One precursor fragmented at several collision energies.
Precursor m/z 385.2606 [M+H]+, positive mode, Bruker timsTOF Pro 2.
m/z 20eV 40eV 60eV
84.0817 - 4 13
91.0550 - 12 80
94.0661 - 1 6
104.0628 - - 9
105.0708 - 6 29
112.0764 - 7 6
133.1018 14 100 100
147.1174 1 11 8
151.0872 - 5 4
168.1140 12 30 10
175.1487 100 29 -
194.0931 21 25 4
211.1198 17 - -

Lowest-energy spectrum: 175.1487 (C13H19+) on top. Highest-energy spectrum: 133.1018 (C10H13+) on top.
1. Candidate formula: C22H32N4O2
2. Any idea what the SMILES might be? CCCc1ccc(C(NC(=O)N2CCC(c3nc(C)no3)CC2)C(C)C)cc1
